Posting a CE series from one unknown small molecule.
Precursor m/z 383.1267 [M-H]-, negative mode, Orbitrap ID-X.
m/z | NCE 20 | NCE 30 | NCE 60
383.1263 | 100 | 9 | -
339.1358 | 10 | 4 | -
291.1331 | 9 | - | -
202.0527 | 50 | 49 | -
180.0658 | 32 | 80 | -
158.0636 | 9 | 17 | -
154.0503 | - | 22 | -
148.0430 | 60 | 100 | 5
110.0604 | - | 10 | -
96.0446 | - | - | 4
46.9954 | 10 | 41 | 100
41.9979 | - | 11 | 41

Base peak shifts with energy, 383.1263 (C17H23N2O6S-) first, then 46.9954 (CH3S-) at the top of the ramp.
- Give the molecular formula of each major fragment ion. 202.0527 C8H12NO3S-, 180.0658 C9H10NO3-, 158.0636 C7H12NOS-, 154.0503 C7H8NO3-, 148.0430 C5H10NO2S-, 110.0604 C6H8NO-, 46.9954 CH3S-, 41.9979 CNO-
- Top-ranked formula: C17H24N2O6S
- Give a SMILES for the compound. COc1ccc(C(=O)NCCC(=O)NC(CCSC)C(=O)O)cc1OC
